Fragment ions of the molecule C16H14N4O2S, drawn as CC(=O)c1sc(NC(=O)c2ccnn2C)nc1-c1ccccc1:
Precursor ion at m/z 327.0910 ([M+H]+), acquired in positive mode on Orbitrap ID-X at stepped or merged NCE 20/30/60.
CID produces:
strong (>30%): 109.039 327.091
medium (5-30%): 54.034 83.060 105.033 245.038
weak (<5%): 127.050 309.081
